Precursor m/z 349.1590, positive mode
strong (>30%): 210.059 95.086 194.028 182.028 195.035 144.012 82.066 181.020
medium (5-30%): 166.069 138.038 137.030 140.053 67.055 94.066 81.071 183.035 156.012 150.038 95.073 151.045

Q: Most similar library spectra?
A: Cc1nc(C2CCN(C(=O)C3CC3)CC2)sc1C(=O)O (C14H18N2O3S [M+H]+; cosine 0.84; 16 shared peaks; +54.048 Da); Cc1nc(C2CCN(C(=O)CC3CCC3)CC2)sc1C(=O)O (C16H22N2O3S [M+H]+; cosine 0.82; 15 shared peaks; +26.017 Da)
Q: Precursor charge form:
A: [M+H]+
Q: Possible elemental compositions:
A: C15H25FN2O4S (-0.5 ppm), C18H24N2O3S (+2.8 ppm), C16H26FO5P (+4.4 ppm), C21H20F4 (+4.6 ppm), C19H25O4P (+7.7 ppm); 66 CHNOPSFCl formulas within 10 ppm
Q: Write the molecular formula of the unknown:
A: C18H24N2O3S
Q: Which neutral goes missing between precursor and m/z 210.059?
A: C8H13NO
Q: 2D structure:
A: C1CN(C(=O)CC2=CCCCC2)CCC1c1nc(C)c(C(=O)O)s1
Q: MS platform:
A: Bruker timsTOF Pro 2
Q: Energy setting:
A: 60 eV
